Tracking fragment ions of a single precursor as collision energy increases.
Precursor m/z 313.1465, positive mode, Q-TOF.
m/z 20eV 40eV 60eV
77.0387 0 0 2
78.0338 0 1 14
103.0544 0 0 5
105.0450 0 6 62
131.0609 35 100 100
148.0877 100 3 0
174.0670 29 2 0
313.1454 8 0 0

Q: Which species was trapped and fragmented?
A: [M+H]+
Q: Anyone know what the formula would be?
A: C17H17FN4O
Q: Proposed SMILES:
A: n1c(CNC(=O)NCCc2ccccc2F)cn2ccccc12
